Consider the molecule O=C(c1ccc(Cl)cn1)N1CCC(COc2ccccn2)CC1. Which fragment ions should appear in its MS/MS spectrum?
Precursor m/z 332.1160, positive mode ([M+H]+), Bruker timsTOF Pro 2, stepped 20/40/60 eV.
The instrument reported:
-----
237.0805(100%)
111.9960(60%)
139.9907(28%)
76.0194(3%)
169.0176(3%)
96.0454(2%)
-----
Collision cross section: 173.3
